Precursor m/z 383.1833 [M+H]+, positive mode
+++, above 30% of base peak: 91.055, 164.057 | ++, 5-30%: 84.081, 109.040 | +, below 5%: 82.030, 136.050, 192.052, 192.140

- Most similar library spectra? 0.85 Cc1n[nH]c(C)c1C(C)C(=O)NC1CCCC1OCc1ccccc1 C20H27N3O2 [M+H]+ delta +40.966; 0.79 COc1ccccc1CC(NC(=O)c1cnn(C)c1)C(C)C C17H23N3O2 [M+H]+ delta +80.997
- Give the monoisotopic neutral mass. 382.1753
- Possible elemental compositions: C19H22N6O3 (+1.8 ppm), C16H29ClF2N4S (-2.4 ppm), C17H29F3N2S2 (+9.4 ppm), C16H24ClFN8 (-9.5 ppm); 82 CHNOPSFCl formulas within 10 ppm
- Neutral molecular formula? C19H22N6O3
- Can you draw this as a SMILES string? Cn1ncc2c(=O)n(CC(=O)N3CCC(OCc4ccccc4)CC3)nnc21
- What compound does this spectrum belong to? 3-{2-[4-(benzyloxy)piperidin-1-yl]-2-oxoethyl}-7-methyl-3H,4H,7H-pyrazolo[3,4-d][1,2,3]triazin-4-one
- MS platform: Bruker timsTOF Pro 2
- Collision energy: 40 eV
- Collision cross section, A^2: 187.9
